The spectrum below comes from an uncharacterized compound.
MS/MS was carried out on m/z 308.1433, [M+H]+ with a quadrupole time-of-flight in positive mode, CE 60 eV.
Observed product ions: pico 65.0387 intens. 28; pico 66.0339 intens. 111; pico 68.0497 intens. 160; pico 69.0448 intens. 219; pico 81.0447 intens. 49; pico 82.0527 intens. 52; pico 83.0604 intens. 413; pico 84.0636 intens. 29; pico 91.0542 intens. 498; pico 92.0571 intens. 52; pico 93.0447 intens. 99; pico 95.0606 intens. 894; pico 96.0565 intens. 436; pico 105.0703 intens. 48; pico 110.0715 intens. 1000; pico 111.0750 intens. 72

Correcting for [M+H]+, the parent compound comes out at 308.1433 - 1.0073 = 307.1360 Da.
Mass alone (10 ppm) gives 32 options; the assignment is C15H21N3O2S, error +1.9 ppm, RDBE 7.
Taking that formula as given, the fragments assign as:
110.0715 C5H8N3+, loss of C10H14O2S
96.0565 C4H6N3+, loss of C11H16O2S
95.0606 C5H7N2+, loss of C10H15NO2S
83.0604 C4H7N2+, loss of C11H15NO2S
69.0448 C3H5N2+, loss of C12H17NO2S
Substructures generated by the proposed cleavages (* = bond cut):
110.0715 *NCc1cnn(C)c1
96.0565 *NCc1cnn(*)c1
95.0606 *Cc1cnn(C)c1
83.0604 *c1cnn(C)c1
Formula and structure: C15H21N3O2S; Cn1cc(CNS(=O)(=O)c2ccccc2C(C)(C)C)cn1
